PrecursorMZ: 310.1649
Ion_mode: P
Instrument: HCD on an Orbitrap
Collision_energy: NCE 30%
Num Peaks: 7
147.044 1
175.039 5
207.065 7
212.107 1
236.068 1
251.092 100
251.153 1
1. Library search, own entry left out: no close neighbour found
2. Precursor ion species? [M]+
3. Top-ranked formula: C16H24NO5+
4. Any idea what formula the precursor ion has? C16H24NO5+
5. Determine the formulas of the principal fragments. 251.092 C13H15O5+, 207.065 C11H11O4+, 175.039 C10H7O3+
6. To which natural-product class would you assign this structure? Shikimates and Phenylpropanoids; Phenylpropanoids (C6-C3); Cinnamic acids and derivatives
7. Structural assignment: COc1cc(C=CC(=O)OCC[N+](C)(C)C)cc(OC)c1O
8. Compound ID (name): sinapine iodide
9. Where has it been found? Arabidopsis thaliana, Brassica napus, Isatis quadrialata and 5 more
